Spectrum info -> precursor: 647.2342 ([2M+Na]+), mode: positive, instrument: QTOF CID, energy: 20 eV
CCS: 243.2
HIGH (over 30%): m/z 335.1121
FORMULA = C16H16N4O3
